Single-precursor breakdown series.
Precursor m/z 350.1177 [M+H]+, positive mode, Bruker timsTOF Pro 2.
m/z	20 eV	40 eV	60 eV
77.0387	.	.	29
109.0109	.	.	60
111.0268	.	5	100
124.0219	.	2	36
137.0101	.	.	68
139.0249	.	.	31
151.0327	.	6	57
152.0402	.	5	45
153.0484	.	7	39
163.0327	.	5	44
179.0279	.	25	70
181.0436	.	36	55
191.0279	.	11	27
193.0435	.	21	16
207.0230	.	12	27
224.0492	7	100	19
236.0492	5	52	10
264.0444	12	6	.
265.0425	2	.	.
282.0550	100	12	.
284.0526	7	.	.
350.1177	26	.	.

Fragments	282.0550 C11H12N3O4S+, 264.0444 C11H10N3O3S+, 236.0492 C10H10N3O2S+, 224.0492 C9H10N3O2S+, 207.0230 C9H7N2O2S+, 193.0435 C9H9N2OS+, 191.0279 C9H7N2OS+, 181.0436 C8H9N2OS+
Formula	C16H19N3O4S
Smiles	Cc1oc(C(N)=O)cc1-c1csc(NC(=O)COC2CCCC2)n1
